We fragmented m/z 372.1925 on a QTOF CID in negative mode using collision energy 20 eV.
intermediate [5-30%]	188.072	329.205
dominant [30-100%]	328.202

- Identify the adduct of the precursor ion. [M-H]-
- Exact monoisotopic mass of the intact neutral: 373.2002
- Formula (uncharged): C20H27N3O4
- Which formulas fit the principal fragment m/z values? 328.202 C19H26N3O2-, 188.072 C11H10NO2-
- What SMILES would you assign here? O=C(O)C(NC(=O)C1CC(=O)N(CC2CCCN2CC)C1)c1ccccc1
